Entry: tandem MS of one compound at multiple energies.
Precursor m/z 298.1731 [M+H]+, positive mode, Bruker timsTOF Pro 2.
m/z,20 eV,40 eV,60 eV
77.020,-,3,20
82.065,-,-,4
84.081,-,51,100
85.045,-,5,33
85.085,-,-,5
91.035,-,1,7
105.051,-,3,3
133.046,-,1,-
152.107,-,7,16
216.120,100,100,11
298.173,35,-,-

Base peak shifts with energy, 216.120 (C11H16F2NO+) first, then 84.081 (C5H10N+) at the top of the ramp.
1. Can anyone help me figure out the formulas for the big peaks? 216.120 C11H16F2NO+; 152.107 C9H14NO+; 85.045 C5H6F+; 84.081 C5H10N+; 77.020 C3H3F2+
2. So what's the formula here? C15H21F2N3O
3. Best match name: 2-(3,3-difluorocyclobutyl)-1-{2-[(2-methyl-1H-imidazol-1-yl)methyl]pyrrolidin-1-yl}ethan-1-one
4. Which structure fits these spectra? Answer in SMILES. Cc1nccn1CC1CCCN1C(=O)CC1CC(F)(F)C1
